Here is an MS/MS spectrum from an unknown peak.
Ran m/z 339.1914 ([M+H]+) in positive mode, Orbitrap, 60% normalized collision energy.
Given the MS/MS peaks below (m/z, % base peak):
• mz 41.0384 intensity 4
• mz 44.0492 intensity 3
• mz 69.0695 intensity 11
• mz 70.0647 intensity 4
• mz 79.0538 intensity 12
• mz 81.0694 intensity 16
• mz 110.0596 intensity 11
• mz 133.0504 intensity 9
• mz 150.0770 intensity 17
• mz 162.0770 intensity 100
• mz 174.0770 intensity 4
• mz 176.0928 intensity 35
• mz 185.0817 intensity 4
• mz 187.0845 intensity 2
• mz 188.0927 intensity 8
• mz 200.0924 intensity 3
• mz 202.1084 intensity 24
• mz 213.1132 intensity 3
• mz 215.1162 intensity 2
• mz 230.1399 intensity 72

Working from [M+H]+: M = 339.1914 - 1.0073 = 338.1841 Da.
The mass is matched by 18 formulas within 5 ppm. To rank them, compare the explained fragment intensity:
C18H22N6O -4.1 ppm, 100%
C11H27N6O4P +2.9 ppm, 40%
C10H23F5N6O -3.6 ppm, 24%
Formula C18H22N6O matches the most product ion signal (-4.1 ppm, 11 rings plus double bonds).
Explaining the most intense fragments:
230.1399 C12H16N5+, loss of C6H7NO
202.1084 C10H12N5+, loss of C8H11NO
176.0928 C8H10N5+, loss of C10H13NO
162.0770 C7H8N5+, loss of C11H15NO
150.0770 C6H8N5+, loss of C12H15NO
Structural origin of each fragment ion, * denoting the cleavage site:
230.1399 *CC1CCN(c2ncnc3c2cnn3C)CC1
150.0770 *N(*)c1ncnc2c1cnn2C
This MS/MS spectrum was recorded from Cc1cccnc1OCC1CCN(c2ncnc3c2cnn3C)CC1, which has the formula C18H22N6O.
